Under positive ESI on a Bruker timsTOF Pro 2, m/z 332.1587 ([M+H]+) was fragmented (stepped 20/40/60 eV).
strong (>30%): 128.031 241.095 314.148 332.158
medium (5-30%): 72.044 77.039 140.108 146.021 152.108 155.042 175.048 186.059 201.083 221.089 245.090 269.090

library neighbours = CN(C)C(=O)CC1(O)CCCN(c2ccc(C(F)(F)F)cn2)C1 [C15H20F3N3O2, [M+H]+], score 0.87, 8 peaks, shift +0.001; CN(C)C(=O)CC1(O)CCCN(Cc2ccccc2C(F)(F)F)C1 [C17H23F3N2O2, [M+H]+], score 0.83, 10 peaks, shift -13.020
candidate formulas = C15H20F3N3O2 (+2.0 ppm), C9H25N5O6S (-3.4 ppm), C15H23F2N3OS (-4.7 ppm); 43 CHNOPSFCl formulas within 10 ppm
formula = C15H20F3N3O2
fragments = 314.148 C15H19F3N3O+, 269.090 C13H12F3N2O+, 245.090 C11H12F3N2O+, 241.095 C12H12F3N2+, 175.048 C7H6F3N2+, 140.108 C8H14NO+, 128.031 C6H4F2N+, 72.044 C3H6NO+
smiles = CN(C)C(=O)CC1(O)CCCN(c2ncccc2C(F)(F)F)C1
name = 2-{3-hydroxy-1-[3-(trifluoromethyl)pyridin-2-yl]piperidin-3-yl}-N,N-dimethylacetamide
